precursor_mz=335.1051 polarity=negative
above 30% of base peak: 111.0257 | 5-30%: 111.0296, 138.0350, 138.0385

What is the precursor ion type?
[M+HCOO]-
Which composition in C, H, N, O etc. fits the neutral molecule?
C15H15FN2O3
Main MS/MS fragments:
111.0257 C6H4FO-
Q: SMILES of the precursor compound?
O=C(NCc1ccoc1)NC1CCOc2ccc(F)cc21
Compound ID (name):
1-(6-fluoro-3,4-dihydro-2H-1-benzopyran-4-yl)-3-[(furan-3-yl)methyl]urea
Which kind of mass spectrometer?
Bruker timsTOF Pro 2
Energy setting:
60 eV
CCS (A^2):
177.1
